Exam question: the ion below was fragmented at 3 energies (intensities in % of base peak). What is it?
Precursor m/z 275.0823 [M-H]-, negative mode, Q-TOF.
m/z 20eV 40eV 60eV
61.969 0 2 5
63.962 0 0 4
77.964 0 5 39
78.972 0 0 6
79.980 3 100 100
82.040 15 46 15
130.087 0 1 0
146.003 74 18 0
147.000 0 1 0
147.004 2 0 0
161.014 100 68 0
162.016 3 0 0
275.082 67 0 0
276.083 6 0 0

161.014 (C3H5N4O2S-) is most intense at low collision energy but is overtaken by 79.980 (H2NO2S-) at high collision energy.
Q: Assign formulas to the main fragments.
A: 161.014 C3H5N4O2S-, 146.003 C3H4N3O2S-, 82.040 C3H4N3-, 79.980 H2NO2S-, 77.964 NO2S-
Q: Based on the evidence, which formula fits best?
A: C9H16N4O4S
Q: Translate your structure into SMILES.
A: CC(C)CC(NS(=O)(=O)c1cnn(C)n1)C(=O)O
Q: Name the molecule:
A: (2S)-4-methyl-2-(2-methyl-2H-1,2,3-triazole-4-sulfonamido)pentanoic acid
